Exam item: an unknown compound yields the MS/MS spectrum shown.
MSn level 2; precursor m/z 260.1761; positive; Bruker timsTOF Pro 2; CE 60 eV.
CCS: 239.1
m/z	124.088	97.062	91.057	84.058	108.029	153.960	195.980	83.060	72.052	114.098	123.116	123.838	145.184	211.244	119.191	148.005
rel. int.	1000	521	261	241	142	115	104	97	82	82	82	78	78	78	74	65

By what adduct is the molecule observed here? [M+H]+. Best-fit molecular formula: C15H21N3O. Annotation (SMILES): CCc1ccc(C)cc1OCc1nnc(C)n1CC.
